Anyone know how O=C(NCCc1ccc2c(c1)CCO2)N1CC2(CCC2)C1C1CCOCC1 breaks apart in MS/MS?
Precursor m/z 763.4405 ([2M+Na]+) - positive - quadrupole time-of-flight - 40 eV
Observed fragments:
**LOW [0-5%]** 121.1018
**MID [5-30%]** 147.0810 182.1544 190.0882 207.1130 219.1126 237.0901
**HIGH [30-100%]** 393.2155
Ion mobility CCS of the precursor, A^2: 270.5
